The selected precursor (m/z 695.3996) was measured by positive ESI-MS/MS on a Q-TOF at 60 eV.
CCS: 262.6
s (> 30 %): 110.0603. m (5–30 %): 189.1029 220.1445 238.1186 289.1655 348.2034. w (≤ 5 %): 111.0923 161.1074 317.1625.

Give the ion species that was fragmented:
[2M+H]+
Which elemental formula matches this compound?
C17H25N5O3
Interpreted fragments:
348.2034 C17H26N5O3+; 289.1655 C15H21N4O2+; 238.1186 C11H16N3O3+; 220.1445 C12H18N3O+; 110.0603 C6H8NO+
Elucidated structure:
Cc1nn(C)c(C)c1C1C(CN2C(=O)NC(C)(C)C2=O)CC(=O)N1C
